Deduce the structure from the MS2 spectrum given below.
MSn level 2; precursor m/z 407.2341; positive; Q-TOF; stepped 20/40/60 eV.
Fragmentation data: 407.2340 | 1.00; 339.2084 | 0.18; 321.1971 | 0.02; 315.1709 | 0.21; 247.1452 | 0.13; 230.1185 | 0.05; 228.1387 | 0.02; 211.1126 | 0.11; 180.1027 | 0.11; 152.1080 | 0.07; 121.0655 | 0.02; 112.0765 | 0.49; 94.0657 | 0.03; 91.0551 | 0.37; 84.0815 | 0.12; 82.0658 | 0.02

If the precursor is [M+H]+, then M = 407.2341 - 1.0073 = 406.2268 Da.
Even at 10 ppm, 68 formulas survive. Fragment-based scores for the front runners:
C18H30N8OS +1.2 ppm, 99%
C25H30N2O3 +2.9 ppm, 100%
C19H31N6O2P +5.4 ppm, 100%
Equal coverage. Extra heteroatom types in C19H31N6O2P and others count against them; C25H30N2O3 stands (+2.9 ppm, RDBE 12).
Fragments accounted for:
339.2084 C21H27N2O2+, loss of C4H4O
315.1709 C18H23N2O3+, loss of toluene (C7H8)
247.1452 C14H19N2O2+, loss of C11H12O
211.1126 C15H15O+, loss of C10H16N2O2
180.1027 C10H14NO2+, loss of C15H17NO
152.1080 C9H14NO+, loss of C16H17NO2
112.0765 C6H10NO+, loss of C19H21NO2
91.0551 C7H7+, loss of C18H24N2O3; benzyl/tropylium
84.0815 C5H10N+, loss of C20H21NO3; tetrahydropyridinium (piperidine type)
Q: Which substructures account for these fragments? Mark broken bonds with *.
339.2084 *N1CCC(C(=O)NCCc2ccc(OCc3ccccc3)cc2)CC1
315.1709 *Oc1ccc(CCNC(=O)C2CCN(C(=O)C3CC3)CC2)cc1
247.1452 *Oc1ccc(CCNC(=O)C2CCN(*)CC2)cc1
211.1126 *CCc1ccc(OCc2ccccc2)cc1
The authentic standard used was N-{2-[4-(benzyloxy)phenyl]ethyl}-1-cyclopropanecarbonylpiperidine-4-carboxamide, C25H30N2O3, SMILES C1CC1C(=O)N1CCC(C(=O)NCCc2ccc(OCc3ccccc3)cc2)CC1.
Other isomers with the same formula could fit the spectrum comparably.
